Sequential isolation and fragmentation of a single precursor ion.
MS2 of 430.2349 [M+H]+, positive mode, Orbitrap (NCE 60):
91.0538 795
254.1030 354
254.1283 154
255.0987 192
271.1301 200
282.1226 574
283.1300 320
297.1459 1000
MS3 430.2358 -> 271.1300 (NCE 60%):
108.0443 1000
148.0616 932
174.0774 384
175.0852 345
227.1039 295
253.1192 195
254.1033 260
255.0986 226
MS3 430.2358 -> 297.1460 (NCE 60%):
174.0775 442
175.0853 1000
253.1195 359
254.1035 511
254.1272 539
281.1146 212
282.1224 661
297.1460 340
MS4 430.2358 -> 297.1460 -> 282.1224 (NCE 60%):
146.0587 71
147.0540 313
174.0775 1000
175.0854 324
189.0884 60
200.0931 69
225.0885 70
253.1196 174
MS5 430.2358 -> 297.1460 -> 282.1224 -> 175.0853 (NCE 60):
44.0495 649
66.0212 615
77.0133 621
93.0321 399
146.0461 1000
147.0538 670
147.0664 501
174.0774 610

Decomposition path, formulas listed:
C24H28N7O+ -(C11H13N)-> C13H15N6O+
C24H28N7O+ -(C9H11N)-> C15H17N6O+ -(CH3)-> C14H14N6O+ -(C6H5NO)-> C8H9N5+
1. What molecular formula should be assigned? C24H27N7O
2. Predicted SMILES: COc1ccc(Nc2nc(N3CCN(Cc4ccccc4)CC3)nc3c2cnn3C)cc1
